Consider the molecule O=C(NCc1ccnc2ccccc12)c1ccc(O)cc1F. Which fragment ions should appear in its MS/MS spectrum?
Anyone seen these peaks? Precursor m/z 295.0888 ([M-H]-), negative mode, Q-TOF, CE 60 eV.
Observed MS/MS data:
strong (>30%): 111.0255 [C6H4FO-] 91.0192 [C6H3O-]
medium (5-30%): 110.0170 [C6H3FO-] 105.0221 [C6H3NO-] 146.0251 [C8H4NO2-]
weak (<5%): 136.0202 [C7H3FNO-] 117.0206 [C7H3NO-]
Collision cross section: 173.6
